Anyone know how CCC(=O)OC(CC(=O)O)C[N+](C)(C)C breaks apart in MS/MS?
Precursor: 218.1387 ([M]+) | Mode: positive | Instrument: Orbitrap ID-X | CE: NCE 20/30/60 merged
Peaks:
57.033:90 60.081:112 84.081:20 85.028:999 144.102:23 159.065:122 218.139:187
